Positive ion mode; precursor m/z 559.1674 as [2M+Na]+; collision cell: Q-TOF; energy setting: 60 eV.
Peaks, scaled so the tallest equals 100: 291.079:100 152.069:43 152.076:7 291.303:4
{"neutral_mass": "268.0882", "formula": "C12H16N2O3S", "groups": "carboxylic acid, amide, piperidine, thiazole", "smiles": "O=C(O)C1CCCN(C(=O)CCc2nccs2)C1"}
